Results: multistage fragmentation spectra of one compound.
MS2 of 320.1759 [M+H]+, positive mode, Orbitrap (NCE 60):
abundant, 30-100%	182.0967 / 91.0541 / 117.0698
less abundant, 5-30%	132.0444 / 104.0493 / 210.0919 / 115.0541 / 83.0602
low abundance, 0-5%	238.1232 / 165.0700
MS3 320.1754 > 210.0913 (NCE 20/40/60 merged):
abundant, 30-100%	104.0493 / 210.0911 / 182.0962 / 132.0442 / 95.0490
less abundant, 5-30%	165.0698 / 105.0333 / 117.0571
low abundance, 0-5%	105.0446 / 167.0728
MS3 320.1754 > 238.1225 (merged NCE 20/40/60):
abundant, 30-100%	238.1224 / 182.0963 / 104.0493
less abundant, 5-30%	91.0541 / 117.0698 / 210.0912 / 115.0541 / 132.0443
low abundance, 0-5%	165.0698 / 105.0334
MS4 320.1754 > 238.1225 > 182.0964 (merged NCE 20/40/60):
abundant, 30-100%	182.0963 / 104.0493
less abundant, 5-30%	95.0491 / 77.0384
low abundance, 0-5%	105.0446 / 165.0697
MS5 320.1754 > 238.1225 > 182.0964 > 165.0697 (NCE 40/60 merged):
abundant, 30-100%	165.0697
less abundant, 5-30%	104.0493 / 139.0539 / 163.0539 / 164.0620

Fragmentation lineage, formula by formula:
C20H22N3O+ -(C6H10N2)-> C14H12NO+
C20H22N3O+ -(C4H6N2)-> C16H16NO+ -(C3H4O)-> C13H12N+ -(H3N)-> C13H9+
Formula	C20H21N3O
Smiles	Cc1nccn1CCC(C(N)=O)(c1ccccc1)c1ccccc1
Name	Imidafenacin
